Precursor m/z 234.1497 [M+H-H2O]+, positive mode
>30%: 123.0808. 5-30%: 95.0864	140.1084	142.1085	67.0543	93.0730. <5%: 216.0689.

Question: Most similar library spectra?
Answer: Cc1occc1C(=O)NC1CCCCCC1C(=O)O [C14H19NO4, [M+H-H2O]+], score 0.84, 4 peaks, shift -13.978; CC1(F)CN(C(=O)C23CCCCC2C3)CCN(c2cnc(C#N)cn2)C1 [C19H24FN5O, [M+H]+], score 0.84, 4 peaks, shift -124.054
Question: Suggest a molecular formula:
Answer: C14H21NO3
Question: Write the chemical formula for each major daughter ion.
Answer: 140.1084 C8H14NO+; 123.0808 C8H11O+; 95.0864 C7H11+; 67.0543 C5H7+
Question: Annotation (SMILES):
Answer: O=C(NC1CCCCCC1C(=O)O)C1CC=CC1
Question: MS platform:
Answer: Bruker timsTOF Pro 2
Question: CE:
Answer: stepped 20/40/60 eV
Question: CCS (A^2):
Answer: 153.2
